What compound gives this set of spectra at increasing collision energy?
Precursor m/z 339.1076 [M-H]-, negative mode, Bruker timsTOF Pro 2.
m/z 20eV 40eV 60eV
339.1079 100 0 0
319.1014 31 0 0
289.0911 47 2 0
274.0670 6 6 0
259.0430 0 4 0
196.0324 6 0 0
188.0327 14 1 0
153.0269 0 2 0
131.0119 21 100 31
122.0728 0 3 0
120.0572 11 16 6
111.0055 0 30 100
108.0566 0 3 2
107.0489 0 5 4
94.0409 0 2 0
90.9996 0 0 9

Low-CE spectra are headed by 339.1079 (C15H14F3N4O2-); high-CE spectra are headed by 111.0055 (C6HF2-).
{"fragments": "319.1014 C15H13F2N4O2-, 289.0911 C14H11F2N4O-, 188.0327 C8H5F3NO-, 131.0119 C6H2F3-, 120.0572 C6H6N3-, 111.0055 C6HF2-", "formula": "C15H15F3N4O2", "name": "2,4,5-trifluoro-N-methyl-N-{[(2S,3S)-3-(1H-1,2,4-triazol-5-yl)oxolan-2-yl]methyl}benzamide", "smiles": "CN(CC1OCCC1c1ncn[nH]1)C(=O)c1cc(F)c(F)cc1F"}
